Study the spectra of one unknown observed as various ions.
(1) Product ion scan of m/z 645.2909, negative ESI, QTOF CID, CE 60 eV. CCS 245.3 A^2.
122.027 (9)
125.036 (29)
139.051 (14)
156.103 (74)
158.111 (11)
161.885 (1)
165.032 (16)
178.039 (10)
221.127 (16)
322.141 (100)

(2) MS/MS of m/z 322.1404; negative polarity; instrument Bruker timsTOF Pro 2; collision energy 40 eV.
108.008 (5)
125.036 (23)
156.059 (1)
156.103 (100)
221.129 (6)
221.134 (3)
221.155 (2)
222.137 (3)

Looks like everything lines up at 323.1491 from 645.2909 as [2M-H]-, 323.1477 from 322.1404 as [M-H]- neutral.
Question: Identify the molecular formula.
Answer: C15H21N3O5
Question: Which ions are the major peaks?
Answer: from the [2M-H]- precursor, 322.141 C15H20N3O5-, 165.032 C7H5N2O3-, 156.103 C8H14NO2-, 139.051 C6H7N2O2-, 125.036 C5H5N2O2-
Question: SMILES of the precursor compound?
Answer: Cn1c(=O)ccn(CC(=O)N2CCCC(CCC(=O)O)C2)c1=O
